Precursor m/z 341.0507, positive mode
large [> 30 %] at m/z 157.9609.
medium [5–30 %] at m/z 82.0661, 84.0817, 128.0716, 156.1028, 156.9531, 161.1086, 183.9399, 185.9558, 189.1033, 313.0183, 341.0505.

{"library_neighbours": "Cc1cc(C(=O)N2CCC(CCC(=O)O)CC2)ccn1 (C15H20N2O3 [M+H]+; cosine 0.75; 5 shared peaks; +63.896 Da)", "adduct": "[M+H]+", "formula": "C14H17BrN2O3", "smiles": "CCOC(=O)C1CCCCN1C(=O)c1ccncc1Br", "name": "ethyl 1-(3-bromopyridine-4-carbonyl)piperidine-2-carboxylate", "instrument": "Bruker timsTOF Pro 2", "collision_energy": "40 eV", "ccs": "171.9"}
